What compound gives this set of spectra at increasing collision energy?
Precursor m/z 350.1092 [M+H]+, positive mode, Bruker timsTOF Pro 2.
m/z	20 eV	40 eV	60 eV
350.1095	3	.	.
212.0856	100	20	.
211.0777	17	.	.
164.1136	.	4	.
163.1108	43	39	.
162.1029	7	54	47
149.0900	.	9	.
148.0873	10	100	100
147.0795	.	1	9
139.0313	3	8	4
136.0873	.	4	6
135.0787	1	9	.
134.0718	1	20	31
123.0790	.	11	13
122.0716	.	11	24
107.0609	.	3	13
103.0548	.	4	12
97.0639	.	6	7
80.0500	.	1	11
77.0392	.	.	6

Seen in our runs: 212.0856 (C9H14N3OS+) tops the low-energy scan, 148.0873 (C8H10N3+) tops the high-energy scan.
1. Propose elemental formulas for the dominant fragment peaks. 212.0856 C9H14N3OS+; 211.0777 C9H13N3OS+; 162.1029 C9H12N3+; 148.0873 C8H10N3+; 134.0718 C7H8N3+; 122.0716 C6H8N3+; 107.0609 C6H7N2+; 103.0548 C8H7+
2. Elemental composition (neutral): C17H20ClN3OS
3. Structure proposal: CC(c1ccc(Cl)cc1)S(=O)Cc1nnc(C2CC2)n1C1CC1
